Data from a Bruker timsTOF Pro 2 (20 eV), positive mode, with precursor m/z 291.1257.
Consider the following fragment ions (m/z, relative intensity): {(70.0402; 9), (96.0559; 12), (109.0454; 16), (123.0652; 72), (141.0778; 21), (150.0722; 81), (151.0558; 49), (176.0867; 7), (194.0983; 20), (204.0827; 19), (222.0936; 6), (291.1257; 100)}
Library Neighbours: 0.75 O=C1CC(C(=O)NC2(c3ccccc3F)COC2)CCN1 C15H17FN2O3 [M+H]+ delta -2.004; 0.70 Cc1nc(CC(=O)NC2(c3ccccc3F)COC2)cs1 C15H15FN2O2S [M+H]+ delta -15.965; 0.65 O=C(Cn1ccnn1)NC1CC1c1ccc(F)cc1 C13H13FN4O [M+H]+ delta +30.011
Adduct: [M+H]+
Candidate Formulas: C14H15FN4O2 (+1.8 ppm), C11H21F3O3S (+7.1 ppm), C8H20ClFN4O4 (+9.3 ppm), C11H19FN4O2S (-9.8 ppm), C7H20FN4O5P (+10.0 ppm); 31 CHNOPSFCl formulas within 10 ppm
Formula: C14H15FN4O2
Fragments: 204.0827 C12H11FNO+; 194.0983 C11H13FNO+; 151.0558 C9H8FO+; 150.0722 C9H9FN+; 123.0652 C5H7N4+
Name: N-[3-(2-fluorophenyl)oxetan-3-yl]-2-(1H-1,2,4-triazol-1-yl)propanamide
Smiles: c1cccc(F)c1C1(NC(=O)C(C)n2cncn2)COC1
